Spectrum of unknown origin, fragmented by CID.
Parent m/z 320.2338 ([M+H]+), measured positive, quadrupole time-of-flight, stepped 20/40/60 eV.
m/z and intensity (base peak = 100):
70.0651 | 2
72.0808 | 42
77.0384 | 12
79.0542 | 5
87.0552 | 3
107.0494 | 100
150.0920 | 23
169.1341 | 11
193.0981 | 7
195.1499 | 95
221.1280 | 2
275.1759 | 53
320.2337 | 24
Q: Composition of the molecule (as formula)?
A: C18H29N3O2
Q: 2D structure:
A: CN(C)CCN(Cc1cccc(O)c1)C(=O)NCC1CCCC1
